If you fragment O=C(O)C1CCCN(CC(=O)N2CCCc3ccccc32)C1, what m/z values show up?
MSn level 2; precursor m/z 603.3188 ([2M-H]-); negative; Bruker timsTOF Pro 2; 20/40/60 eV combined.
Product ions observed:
124.077 3 = C7H10NO-, 140.071 37 = C7H10NO2-, 168.067 10 = C8H10NO3-, 301.155 100 = C17H21N2O3-
CCS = 243.2
